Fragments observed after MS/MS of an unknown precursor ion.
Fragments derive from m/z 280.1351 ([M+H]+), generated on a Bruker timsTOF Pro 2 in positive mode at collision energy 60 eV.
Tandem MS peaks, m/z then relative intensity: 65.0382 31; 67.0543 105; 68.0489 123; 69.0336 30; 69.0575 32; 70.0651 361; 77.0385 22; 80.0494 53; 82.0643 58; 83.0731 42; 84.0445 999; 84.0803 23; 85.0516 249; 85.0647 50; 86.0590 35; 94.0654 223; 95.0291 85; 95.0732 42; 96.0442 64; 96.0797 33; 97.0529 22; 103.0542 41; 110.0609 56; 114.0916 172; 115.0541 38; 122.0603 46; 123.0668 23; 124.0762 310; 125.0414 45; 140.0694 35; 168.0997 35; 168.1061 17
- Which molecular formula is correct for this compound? C15H18FNO3
- Identify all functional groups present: lactam, benzene ring, aryl fluoride
- Top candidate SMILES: O=C1C(Oc2ccc(F)cc2)CCN1C1CCOCC1
